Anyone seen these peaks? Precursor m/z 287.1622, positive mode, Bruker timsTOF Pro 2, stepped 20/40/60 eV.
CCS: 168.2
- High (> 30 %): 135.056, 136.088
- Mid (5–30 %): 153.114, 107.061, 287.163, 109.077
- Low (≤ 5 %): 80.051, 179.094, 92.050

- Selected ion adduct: [M+H]+
- Computed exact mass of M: 286.1542
- What's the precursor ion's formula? C14H19N6O+
- Fragment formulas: 153.114 C7H13N4+, 136.088 C7H10N3+, 135.056 C7H7N2O+, 109.077 C6H9N2+, 107.061 C6H7N2+
- Formula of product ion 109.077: C6H9N2+
- Neutral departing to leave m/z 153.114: C7H6N2O
- Predicted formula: C14H18N6O
- What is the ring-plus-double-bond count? 9
- Functional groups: urea; pyridine
- SMILES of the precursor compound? Cc1nc2n(n1)CCCC2NC(=O)Nc1cnccc1C
